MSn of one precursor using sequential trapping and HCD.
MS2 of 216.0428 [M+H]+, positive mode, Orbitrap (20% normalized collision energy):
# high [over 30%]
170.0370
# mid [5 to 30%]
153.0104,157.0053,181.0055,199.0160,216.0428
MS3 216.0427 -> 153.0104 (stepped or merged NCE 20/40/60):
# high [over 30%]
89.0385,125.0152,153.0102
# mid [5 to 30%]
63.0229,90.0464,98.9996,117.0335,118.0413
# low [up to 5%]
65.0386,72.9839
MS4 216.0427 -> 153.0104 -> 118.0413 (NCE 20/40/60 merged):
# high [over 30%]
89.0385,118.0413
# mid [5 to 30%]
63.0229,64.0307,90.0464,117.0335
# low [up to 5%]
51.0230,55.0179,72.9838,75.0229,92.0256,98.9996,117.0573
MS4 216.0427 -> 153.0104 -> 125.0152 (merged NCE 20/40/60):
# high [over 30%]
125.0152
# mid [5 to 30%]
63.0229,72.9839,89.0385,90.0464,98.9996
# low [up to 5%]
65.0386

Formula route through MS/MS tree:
C9H11ClNO3+ -(CH5NO2)-> C8H6ClO+ -(Cl)-> C8H6O+
C9H11ClNO3+ -(CH5NO2)-> C8H6ClO+ -(CO)-> C7H6Cl+
{"formula": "C9H10ClNO3", "class": "Amino acids, peptides, and analogues", "np_class": "Amino acids and Peptides / Small peptides", "smiles": "NC(Cc1ccc(O)c(Cl)c1)C(=O)O", "name": "3-Chloro-L-tyrosine", "reported_from": "Homo sapiens"}
